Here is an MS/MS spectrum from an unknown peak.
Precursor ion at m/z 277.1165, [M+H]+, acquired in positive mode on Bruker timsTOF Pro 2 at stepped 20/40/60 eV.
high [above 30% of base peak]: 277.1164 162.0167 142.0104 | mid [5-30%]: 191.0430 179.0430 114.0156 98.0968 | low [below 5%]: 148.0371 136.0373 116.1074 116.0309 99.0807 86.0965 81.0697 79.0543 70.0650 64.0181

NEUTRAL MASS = 276.1086
FORMULA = C12H15F3N2O2
RDBE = 5
GROUPS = amide; trifluoromethyl
SMILES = CCC1(CNC(=O)c2ccc(C(F)(F)F)[nH]2)COC1
